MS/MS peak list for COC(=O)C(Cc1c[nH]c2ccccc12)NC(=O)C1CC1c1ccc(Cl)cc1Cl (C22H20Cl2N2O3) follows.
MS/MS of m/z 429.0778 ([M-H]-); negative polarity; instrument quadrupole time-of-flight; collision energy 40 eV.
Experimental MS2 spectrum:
# TALL, > 30 %
267.9945	184.9929	158.9772	149.0162
# MEDIUM, 5–30 %
300.0207	239.9983	232.0169	182.9753	96.0086
# SHORT, ≤ 5 %
204.0253	204.0208	182.9799	109.0153
Collision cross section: 198.2
